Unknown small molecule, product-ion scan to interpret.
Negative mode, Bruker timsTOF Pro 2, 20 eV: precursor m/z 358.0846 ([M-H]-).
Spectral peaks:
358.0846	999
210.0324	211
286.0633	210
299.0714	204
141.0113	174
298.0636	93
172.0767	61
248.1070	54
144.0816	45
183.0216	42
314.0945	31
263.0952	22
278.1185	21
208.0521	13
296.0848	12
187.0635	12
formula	C19H18ClNO4
smiles	COc1cc(C(=O)N2C(C(=O)O)CCC2c2ccccc2)ccc1Cl
